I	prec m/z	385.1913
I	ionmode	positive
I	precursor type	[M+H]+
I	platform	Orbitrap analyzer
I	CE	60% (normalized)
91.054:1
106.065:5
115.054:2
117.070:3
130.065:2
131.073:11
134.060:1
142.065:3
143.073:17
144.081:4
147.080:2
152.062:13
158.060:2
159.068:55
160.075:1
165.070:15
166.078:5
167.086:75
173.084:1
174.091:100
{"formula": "C25H24N2O2", "smiles": "COc1ccc2[nH]cc(CCNC(=O)C(c3ccccc3)c3ccccc3)c2c1", "name": "N-[2-(5-methoxy-1H-indol-3-yl)ethyl]-2,2-diphenylacetamide"}
